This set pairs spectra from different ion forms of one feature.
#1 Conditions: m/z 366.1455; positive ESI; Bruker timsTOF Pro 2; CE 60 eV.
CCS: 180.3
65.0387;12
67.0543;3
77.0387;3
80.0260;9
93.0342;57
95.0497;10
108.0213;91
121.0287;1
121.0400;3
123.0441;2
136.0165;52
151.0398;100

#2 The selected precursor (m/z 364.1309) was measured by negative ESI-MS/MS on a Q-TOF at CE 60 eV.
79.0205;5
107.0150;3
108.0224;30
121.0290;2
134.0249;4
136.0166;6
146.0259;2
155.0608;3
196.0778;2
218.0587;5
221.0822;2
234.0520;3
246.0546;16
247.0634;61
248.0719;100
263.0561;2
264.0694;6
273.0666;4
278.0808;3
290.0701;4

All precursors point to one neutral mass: 365.1382 from 366.1455 as [M+H]+, 365.1382 from 364.1309 as [M-H]-.
{"formula": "C20H19N3O4", "fragments": "from the [M-H]- precursor, 248.0719 C16H10NO2-, 247.0634 C16H9NO2-, 246.0546 C16H8NO2-, 136.0166 C5H2N3O2-, 108.0224 C4H2N3O-", "name": "4-methoxy-3-[3-(5-methyl-1,3,4-oxadiazol-2-yl)-1,2,3,4-tetrahydroisoquinoline-2-carbonyl]phenol", "smiles": "COc1ccc(O)cc1C(=O)N1Cc2ccccc2CC1c1nnc(C)o1"}
